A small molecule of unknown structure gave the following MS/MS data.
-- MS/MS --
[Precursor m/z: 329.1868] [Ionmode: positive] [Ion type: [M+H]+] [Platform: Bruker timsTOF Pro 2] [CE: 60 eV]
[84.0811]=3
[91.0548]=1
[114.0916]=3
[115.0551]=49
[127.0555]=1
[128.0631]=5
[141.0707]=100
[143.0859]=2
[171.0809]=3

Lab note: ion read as [M+H]+, so M = 329.1868 - 1.0073 = 328.1795 Da.
Mass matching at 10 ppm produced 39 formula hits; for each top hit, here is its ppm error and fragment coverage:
C10H26FN6O3P +2.2 ppm, 97%
C19H24N2O3 +2.5 ppm, 100%
C17H21FN6 -5.0 ppm, 100%
Coverage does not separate C19H24N2O3 from C17H21FN6; the formula is C19H24N2O3 (+2.5 ppm, RDBE 9).
MS2 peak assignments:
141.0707 C11H9+, loss of C8H16N2O3
128.0631 C10H8+, loss of C9H17N2O3
115.0551 C9H7+, loss of C10H18N2O3
114.0916 C6H12NO+, loss of C13H13NO2
Substructure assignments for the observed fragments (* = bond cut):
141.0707 *Cc1c(*)ccc2ccccc12
128.0631 *c1ccc2ccccc2c1*
114.0916 *C1CN(CC)CCO1
This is 4-ethyl-N-[(2-methoxynaphthalen-1-yl)methyl]morpholine-2-carboxamide (C19H24N2O3): CCN1CCOC(C(=O)NCc2c(OC)ccc3ccccc23)C1
